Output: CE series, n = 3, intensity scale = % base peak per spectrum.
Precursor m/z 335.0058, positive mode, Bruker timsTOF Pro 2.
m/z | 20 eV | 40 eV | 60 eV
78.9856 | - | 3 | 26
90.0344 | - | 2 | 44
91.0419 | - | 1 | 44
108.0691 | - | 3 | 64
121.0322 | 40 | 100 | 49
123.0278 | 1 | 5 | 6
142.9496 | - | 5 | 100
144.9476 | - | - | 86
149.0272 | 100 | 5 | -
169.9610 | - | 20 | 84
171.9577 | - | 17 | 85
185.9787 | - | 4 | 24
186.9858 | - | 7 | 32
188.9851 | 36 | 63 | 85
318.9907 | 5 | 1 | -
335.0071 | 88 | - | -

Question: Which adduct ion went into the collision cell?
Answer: [M+H]+
Question: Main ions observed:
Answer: 185.9787 C6H7BrN2+, 169.9610 C6H5BrN+, 149.0272 C5H9O3S+, 121.0322 C4H9O2S+, 108.0691 C6H8N2+, 91.0419 C6H5N+, 90.0344 C6H4N+, 78.9856 CH3O2S+
Question: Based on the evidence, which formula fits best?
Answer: C11H15BrN2O3S
Question: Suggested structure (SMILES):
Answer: Cc1nc(NC(=O)CCCS(C)(=O)=O)ccc1Br
Question: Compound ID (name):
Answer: N-(5-bromo-6-methylpyridin-2-yl)-4-methanesulfonylbutanamide
